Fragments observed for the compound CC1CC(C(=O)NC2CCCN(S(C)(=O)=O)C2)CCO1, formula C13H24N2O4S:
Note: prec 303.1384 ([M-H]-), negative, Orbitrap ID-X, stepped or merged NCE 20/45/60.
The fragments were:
303.138 <1.00> [C13H23N2O4S-]
225.161 <0.44> [C12H21N2O2-]
181.134 <0.20> [C10H17N2O-]
195.150 <0.14> [C11H19N2O-]
41.998 <0.13> [CNO-]
78.985 <0.09> [CH3O2S-]
142.087 <0.08> [C7H12NO2-]
93.996 <0.08> [CH4NO2S-]
63.962 <0.06> [O2S-]
207.150 <0.05> [C12H19N2O-]
76.970 <0.04> [CHO2S-]
125.072 <0.03> [C6H9N2O-]
98.061 <0.03> [C5H8NO-]
112.076 <0.03> [C6H10NO-]
